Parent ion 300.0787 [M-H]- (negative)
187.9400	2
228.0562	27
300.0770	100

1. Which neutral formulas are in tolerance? C12H17Cl2N5 (-0.4 ppm), C15H12FN3O3 (-1.0 ppm), C16H16NO3P (-2.7 ppm), C10H12F5N3O2 (+3.4 ppm); 26 CHNOPSFCl formulas within 5 ppm
2. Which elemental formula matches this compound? C15H12FN3O3
3. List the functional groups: ester; benzene ring; imidazole; aryl fluoride
4. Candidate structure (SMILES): CCOC(=O)c1cn2cc(-c3ccc(F)cc3)[nH]c(=O)c2n1
5. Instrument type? Orbitrap ID-X
6. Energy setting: NCE 20%
